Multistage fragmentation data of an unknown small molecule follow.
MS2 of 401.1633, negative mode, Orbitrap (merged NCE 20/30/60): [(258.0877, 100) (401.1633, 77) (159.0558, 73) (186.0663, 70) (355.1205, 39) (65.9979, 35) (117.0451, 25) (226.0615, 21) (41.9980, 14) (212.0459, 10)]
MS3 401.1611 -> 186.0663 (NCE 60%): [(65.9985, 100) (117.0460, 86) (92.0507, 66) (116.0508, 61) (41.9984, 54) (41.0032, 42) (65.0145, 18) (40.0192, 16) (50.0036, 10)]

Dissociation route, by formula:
C23H21N4O3- -(C13H13NO2)-> C10H8N3O-
{"adduct": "[M-H]-", "formula": "C23H22N4O3", "smiles": "[nH]1cc(CCNc2cc(=O)n(-c3ccccc3)nc2C(=O)OCC)c2ccccc12"}
